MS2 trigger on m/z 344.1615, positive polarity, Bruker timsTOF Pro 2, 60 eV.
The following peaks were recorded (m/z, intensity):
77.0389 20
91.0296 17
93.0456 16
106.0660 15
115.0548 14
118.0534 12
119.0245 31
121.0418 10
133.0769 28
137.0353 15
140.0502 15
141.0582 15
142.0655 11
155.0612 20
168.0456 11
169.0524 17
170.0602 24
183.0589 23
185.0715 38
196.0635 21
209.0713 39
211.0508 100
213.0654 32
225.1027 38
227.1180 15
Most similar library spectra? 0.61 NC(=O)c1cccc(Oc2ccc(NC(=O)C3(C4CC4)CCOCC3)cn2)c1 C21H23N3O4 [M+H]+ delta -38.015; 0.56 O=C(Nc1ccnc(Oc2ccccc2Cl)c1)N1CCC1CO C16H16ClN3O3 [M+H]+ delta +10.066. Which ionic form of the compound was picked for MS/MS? [M+H]+. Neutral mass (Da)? 343.1532. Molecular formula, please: C18H21N3O4. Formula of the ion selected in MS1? C18H22N3O4+. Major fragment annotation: 225.1027 C14H13N2O+, 213.0654 C12H9N2O2+, 211.0508 C12H7N2O2+, 196.0635 C12H8N2O+, 185.0715 C11H9N2O+, 170.0602 C11H8NO+, 133.0769 C8H9N2+, 119.0245 C6H3N2O+. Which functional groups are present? amide, benzene ring, pyridine. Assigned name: 3-{[5-(2-ethoxybutanamido)pyridin-2-yl]oxy}benzamide. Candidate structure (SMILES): CCOC(CC)C(=O)Nc1ccc(Oc2cccc(C(N)=O)c2)nc1.
